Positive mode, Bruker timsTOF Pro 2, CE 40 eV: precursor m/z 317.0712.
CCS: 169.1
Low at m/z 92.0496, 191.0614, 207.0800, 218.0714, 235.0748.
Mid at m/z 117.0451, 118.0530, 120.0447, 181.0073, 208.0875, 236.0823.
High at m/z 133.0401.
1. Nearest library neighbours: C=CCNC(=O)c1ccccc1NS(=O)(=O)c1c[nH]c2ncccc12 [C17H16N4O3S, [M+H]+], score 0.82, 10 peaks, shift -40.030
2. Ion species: [M+H]+
3. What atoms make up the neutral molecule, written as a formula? C14H12N4O3S
4. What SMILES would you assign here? NC(=O)c1ccccc1NS(=O)(=O)c1c[nH]c2ncccc12
5. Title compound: 2-{1H-pyrrolo[2,3-b]pyridine-3-sulfonamido}benzamide
